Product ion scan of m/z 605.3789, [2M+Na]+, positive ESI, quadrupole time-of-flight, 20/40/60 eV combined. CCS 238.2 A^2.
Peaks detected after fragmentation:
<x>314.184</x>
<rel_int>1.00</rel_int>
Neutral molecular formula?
C16H25N3O2
What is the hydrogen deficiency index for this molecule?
6
